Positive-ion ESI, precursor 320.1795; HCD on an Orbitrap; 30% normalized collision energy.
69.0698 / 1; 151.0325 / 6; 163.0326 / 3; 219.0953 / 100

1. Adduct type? [M+H]+
2. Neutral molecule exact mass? 319.1718
3. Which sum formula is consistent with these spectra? C17H25N3OS
4. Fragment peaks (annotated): 219.0953 C12H15N2S+; 163.0326 C8H7N2S+; 151.0325 C7H7N2S+
5. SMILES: CCCCC(=O)NC(=S)Nc1ccccc1N1CCCCC1
